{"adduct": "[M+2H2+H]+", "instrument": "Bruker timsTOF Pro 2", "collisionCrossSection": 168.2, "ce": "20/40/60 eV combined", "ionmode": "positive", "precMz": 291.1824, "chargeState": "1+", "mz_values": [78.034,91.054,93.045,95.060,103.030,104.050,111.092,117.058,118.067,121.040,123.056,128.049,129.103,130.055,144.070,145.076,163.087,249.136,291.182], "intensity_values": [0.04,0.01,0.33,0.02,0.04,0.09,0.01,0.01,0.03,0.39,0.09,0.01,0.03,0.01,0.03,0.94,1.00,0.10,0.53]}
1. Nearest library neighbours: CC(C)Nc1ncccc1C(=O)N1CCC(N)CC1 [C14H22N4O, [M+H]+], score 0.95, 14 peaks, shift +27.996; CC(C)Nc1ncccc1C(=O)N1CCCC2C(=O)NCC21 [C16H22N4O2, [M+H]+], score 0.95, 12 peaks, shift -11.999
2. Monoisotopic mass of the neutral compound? 286.1430
3. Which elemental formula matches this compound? C15H18N4O2
4. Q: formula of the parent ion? C15H23N4O2+
5. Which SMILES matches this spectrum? COc1ccc(C#N)cc1CN1CCN2C(=O)NCC2C1
